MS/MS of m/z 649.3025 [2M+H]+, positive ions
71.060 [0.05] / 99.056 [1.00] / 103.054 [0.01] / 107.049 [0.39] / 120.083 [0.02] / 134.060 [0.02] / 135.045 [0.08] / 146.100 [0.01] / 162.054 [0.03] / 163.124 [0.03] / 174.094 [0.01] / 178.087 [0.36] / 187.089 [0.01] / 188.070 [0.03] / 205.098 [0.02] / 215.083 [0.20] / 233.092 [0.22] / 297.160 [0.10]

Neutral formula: C19H20N2O3. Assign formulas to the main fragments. 233.092 C12H13N2O3+; 215.083 C12H11N2O2+; 178.087 C10H12NO2+; 107.049 C7H7O+; 99.056 C4H7N2O+. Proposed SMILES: Cc1ccccc1C1C(=O)NCCN1C(=O)Cc1cccc(O)c1. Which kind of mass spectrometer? Bruker timsTOF Pro 2. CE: 60 eV. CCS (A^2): 247.2.
